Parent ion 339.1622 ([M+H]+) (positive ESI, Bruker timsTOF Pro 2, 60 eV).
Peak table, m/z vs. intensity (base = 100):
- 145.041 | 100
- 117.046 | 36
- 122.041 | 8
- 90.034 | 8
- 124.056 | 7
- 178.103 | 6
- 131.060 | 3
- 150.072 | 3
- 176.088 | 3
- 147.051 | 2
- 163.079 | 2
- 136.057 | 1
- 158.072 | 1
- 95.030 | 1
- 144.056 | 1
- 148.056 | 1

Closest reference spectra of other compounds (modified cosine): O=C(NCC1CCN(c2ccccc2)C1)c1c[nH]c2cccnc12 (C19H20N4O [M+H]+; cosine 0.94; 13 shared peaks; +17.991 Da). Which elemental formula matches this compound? C19H19FN4O. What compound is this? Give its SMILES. O=C(NCC1CCN(c2ccccc2F)C1)c1c[nH]c2cccnc12. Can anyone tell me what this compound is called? N-{[1-(2-fluorophenyl)pyrrolidin-3-yl]methyl}-1H-pyrrolo[3,2-b]pyridine-3-carboxamide.
